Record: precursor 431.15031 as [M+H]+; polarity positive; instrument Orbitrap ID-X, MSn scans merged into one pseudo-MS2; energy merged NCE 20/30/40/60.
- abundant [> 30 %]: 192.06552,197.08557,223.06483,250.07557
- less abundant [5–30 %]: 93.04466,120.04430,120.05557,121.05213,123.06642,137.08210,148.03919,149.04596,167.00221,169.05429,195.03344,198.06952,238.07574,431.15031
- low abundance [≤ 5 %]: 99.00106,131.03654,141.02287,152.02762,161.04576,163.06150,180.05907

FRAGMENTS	250.07557 C10H12N5OS+; 238.07574 C9H12N5OS+; 192.06552 C10H10NO3+; 149.04596 C6H5N4O+; 148.03919 C8H6NO2+; 123.06642 C5H7N4+; 121.05213 C7H7NO+; 120.04430 C7H6NO+
FORMULA	C19H22N6O4S
SMILES	COc1ccc(NC(=O)Cn2nc3nc(N4CCSCC4)ccn3c2=O)cc1OC
NAME	N-(3,4-DIMETHOXYPHENYL)-2-[3-OXO-7-(THIOMORPHOLIN-4-YL)-2H,3H-[1,2,4]TRIAZOLO[4,3-A]PYRIMIDIN-2-YL]ACETAMIDE
